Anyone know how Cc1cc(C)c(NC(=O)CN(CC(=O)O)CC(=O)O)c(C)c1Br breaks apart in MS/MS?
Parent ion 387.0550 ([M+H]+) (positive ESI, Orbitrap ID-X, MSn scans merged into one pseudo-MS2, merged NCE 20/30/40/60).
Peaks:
-----
42.0338	33 [C2H4N+]
60.0443	23 [C2H6NO+]
88.0391	81 [C3H6NO2+]
91.0541	4
115.0540	5 [C9H7+]
117.0697	22 [C9H9+]
118.0496	6 [C4H8NO3+]
118.0775	11 [C9H10+]
146.0444	100 [C5H8NO4+]
147.1040	4 [C10H13N+]
175.0990	3 [C11H13NO+]
196.9958	7 [C9H10Br+]
212.0067	4 [C9H11BrN+]
226.0223	44 [C10H13BrN+]
283.0437	17 [C12H16BrN2O+]
341.0489	14 [C14H18BrN2O3+]
-----
